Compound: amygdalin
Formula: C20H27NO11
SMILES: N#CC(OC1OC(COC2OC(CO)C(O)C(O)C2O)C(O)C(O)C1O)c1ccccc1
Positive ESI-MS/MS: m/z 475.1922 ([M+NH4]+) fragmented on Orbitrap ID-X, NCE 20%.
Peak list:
         M/Z     Relative
      61.028           22
      69.033           29
      85.028          648
      91.039           51
      97.028          153
      99.044           25
     109.028           39
     127.039          340
     145.050         1000
     163.060          304
     180.087           26
     296.115           32
